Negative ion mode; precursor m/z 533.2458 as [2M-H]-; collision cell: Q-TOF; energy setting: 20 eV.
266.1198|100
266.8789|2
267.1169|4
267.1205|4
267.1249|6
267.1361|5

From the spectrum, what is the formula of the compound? C14H18FNO3. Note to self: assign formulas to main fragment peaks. 266.1198 C14H17FNO3-.
